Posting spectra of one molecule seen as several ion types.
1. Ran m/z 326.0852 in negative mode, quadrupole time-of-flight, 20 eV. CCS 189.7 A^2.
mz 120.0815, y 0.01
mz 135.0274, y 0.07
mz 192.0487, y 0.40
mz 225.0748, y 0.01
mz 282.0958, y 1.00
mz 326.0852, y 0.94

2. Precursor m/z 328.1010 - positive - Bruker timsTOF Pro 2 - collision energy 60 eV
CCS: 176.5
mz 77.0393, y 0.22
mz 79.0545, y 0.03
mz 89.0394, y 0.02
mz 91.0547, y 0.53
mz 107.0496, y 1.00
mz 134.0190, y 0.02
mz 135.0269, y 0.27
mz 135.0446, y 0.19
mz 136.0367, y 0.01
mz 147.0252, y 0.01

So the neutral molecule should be 327.0925 from 326.0852 as [M-H]-; 327.0937 from 328.1010 as [M+H]+.
Which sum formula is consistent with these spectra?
C18H17NO3S
Peak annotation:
from the [M+H]+ precursor, 135.0446 C8H7O2+; 135.0269 C8H7S+; 107.0496 C7H7O+; 91.0547 C7H7+; 77.0393 C6H5+
Propose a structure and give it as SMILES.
CN(Cc1ccc(C(=O)O)cc1)C(=O)C1CSc2ccccc21
